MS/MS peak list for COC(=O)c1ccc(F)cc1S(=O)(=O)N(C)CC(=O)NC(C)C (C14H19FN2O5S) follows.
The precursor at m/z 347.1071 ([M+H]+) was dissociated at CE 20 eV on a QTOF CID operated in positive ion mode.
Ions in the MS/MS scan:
Mz <- c(216.997, 273.034, 315.081, 244.044, 100.076, 246.024, 347.107, 218.994)
RelativeIntensity <- c(100, 71, 68, 48, 26, 16, 8, 7)
assignment <- c("C8H6FO4S+", "C10H10FN2O4S+", "C13H16FN2O4S+", "C10H11FNO3S+", "C5H10NO+", "C9H9FNO4S+", "C14H20FN2O5S+", NA)
Ion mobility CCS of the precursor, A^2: 173.0
